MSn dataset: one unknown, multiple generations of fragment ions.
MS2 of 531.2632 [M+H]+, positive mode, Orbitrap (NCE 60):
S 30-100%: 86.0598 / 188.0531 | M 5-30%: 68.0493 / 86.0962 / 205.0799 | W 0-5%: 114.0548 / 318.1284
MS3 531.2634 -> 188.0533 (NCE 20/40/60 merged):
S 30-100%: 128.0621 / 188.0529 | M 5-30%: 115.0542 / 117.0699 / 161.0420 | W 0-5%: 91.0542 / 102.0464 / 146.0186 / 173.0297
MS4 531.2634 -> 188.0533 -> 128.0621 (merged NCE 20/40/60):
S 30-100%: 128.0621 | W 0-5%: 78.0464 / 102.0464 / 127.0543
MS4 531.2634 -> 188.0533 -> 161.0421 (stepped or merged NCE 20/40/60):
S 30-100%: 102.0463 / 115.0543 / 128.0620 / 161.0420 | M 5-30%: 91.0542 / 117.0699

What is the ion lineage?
C27H39N4O5S+ -(C16H29N3O5)-> C11H10NS+ -(CHN)-> C10H9S+
1. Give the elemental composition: C27H38N4O5S
2. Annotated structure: Cc1ncsc1-c1ccc(CNC(=O)C2CC(O)CN2C(=O)C(NC(=O)OC(C)(C)C)C(C)(C)C)cc1
3. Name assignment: (S,R,S)-AHPC-Boc
